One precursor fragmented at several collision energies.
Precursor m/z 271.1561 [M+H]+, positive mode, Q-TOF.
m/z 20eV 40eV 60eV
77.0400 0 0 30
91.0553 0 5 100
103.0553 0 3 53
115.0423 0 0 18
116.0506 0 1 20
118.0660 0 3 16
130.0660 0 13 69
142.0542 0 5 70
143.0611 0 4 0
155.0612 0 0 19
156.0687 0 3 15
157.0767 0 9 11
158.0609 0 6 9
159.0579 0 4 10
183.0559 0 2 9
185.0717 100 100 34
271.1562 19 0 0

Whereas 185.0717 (C11H9N2O+) is the most intense fragment under gentle conditions, 91.0553 (C7H7+) prevails under harsh ones.
Which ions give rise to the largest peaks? 185.0717 C11H9N2O+, 157.0767 C10H9N2+, 156.0687 C10H8N2+, 155.0612 C10H7N2+, 142.0542 C9H6N2+, 91.0553 C7H7+, 77.0400 C6H5+. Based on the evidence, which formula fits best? C15H18N4O. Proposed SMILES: n1(-c2ccccc2C)cc(C(=O)N2CCC(N)C2)cn1. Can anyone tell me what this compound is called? (3R)-1-[1-(2-methylphenyl)-1H-pyrazole-4-carbonyl]pyrrolidin-3-amine.
